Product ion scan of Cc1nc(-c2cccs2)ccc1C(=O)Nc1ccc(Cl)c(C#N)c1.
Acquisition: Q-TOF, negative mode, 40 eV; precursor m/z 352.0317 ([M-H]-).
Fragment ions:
# +++ (30-100%)
174.0384 / 176.9865
# ++ (5-30%)
141.0098 / 151.0062 / 301.0315 / 352.0328
# + (0-5%)
113.0148 / 307.0102 / 308.0085
Ion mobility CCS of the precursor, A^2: 185.7
